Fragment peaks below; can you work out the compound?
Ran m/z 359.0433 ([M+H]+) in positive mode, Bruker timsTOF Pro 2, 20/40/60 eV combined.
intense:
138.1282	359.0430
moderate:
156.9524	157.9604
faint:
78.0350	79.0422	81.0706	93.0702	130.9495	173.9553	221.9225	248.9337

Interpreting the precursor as [M+H]+ gives M = 359.0433 - 1.0073, i.e. 358.0360 Da.
Allowing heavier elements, C14H19BrN2O2S fits at +2.7 ppm (RDBE 6).
Assigned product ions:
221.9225 C5H5BrNO2S+, loss of C9H15N
157.9604 C5H5BrN+, loss of C9H15NO2S
156.9524 C5H4BrN+, loss of C9H16NO2S
138.1282 C9H16N+, loss of C5H4BrNO2S
93.0702 C7H9+, loss of C7H11BrN2O2S
Putative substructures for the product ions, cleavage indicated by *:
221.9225 *S(=O)(=O)c1cncc(Br)c1
157.9604 *c1cncc(Br)c1
156.9524 *c1cncc(Br)c1
138.1282 *N1CC(C)(C)C2CCCC21
Best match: 3-bromo-5-({3,3-dimethyl-octahydrocyclopenta[b]pyrrol-1-yl}sulfonyl)pyridine (C14H19BrN2O2S), SMILES CC1(C)CN(S(=O)(=O)c2cncc(Br)c2)C2CCCC21
